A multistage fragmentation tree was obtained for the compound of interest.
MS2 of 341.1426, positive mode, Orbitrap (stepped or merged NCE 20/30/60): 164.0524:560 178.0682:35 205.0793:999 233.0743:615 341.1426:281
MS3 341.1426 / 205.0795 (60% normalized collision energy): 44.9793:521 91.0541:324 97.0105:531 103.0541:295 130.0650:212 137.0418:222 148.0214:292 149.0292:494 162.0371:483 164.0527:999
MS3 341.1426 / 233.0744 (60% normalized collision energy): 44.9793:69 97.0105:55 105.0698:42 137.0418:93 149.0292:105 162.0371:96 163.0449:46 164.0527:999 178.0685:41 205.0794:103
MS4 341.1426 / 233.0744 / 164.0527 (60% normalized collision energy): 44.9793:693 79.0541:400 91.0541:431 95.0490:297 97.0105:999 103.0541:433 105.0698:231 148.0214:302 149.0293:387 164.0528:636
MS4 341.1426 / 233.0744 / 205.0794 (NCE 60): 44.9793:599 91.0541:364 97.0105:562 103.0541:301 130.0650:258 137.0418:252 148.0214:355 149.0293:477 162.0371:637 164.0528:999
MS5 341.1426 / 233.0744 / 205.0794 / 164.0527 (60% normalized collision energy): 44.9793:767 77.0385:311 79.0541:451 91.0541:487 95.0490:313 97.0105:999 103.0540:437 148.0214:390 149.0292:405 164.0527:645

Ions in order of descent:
C18H21N4OS+, minus C7H8N2O gives C11H13N2S+
C18H21N4OS+, minus C6H8N2 gives C12H13N2OS+, minus C3H3NO gives C9H10NS+
C18H21N4OS+, minus C6H8N2 gives C12H13N2OS+, minus CO gives C11H13N2S+, minus C2H3N gives C9H10NS+
ADDUCT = [M+H]+
FORMULA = C18H20N4OS
SMILES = Cc1ccc(C)c2sc(N(C)CC(=O)NCc3cccnc3)nc12
